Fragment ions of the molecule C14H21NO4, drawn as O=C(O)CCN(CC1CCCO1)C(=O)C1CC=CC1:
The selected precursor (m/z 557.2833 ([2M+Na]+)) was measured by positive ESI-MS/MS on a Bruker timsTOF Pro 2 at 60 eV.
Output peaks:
DOMINANT (over 30%):
196.0973 [C10H14NO3+]
INTERMEDIATE (5 to 30%):
136.0712,136.0747 [C8H10NO+],174.1115 [C8H16NO3+],178.0839 [C8H13NNaO2+]
MINOR (up to 5%):
290.1347 [C14H21NNaO4+]
